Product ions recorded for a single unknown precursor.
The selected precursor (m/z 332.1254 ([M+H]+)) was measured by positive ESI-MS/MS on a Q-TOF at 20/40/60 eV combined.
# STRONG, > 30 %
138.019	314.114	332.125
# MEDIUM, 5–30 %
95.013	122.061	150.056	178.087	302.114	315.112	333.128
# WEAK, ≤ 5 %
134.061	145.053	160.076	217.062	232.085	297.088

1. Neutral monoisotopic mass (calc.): 331.1168
2. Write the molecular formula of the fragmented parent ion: C16H18N3O5+
3. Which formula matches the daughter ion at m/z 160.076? C10H10NO+
4. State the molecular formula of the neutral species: C16H17N3O5
5. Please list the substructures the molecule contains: amide; methoxy; pyridine; furan
6. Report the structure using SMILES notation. c1cc(C(=O)NC2CCOC2c2ccc(OC)nc2)oc1C(N)=O
7. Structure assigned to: N2-[(2R,3S)-2-(6-methoxypyridin-3-yl)oxolan-3-yl]furan-2,5-dicarboxamide
